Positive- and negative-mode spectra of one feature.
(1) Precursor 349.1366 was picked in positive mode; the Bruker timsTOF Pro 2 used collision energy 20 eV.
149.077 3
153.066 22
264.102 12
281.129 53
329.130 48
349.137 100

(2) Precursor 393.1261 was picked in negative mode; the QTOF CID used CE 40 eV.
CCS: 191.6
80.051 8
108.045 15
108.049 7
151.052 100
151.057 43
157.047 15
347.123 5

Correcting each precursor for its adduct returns 348.1293 from 349.1366 as [M+H]+; 348.1279 from 393.1261 as [M+HCOO]-.
Q: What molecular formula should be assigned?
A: C18H18F2N2O3
Q: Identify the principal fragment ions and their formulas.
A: from the [M+HCOO]- precursor, 347.123 C18H17F2N2O3-, 157.047 C8H7F2O-, 151.057 C9H8FO-, 151.052 C7H7N2O2-, 108.045 C6H6NO-
Q: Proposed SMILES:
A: Cn1ccc(C(=O)NC2CCCc3cc(OC(F)F)ccc32)cc1=O
